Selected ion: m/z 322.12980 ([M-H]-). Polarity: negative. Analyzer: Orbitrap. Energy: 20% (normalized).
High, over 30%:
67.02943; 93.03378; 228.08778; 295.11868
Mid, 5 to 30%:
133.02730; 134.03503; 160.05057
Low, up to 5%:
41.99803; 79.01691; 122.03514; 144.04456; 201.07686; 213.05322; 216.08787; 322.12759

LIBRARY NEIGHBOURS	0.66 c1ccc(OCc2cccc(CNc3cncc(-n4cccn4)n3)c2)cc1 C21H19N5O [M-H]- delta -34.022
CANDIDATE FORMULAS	C13H22FNO7 (-3.0 ppm), C17H17N5O2 (-3.6 ppm), C17H22FNO2S (+4.8 ppm); 18 CHNOPSFCl formulas within 5 ppm
FORMULA	C17H17N5O2
FRAGMENTS	295.11868 C16H15N4O2-; 228.08778 C11H10N5O-; 160.05057 C8H6N3O-; 93.03378 C6H5O-; 67.02943 C3H3N2-
NEUTRAL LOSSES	CHN (hydrogen cyanide) to 295.11868
RDBE	12
GROUPS	nitrile, benzene ring, imidazole
SMILES	C(Oc1ccccc1)c1nc(C#N)c(NCCCn2ccnc2)o1
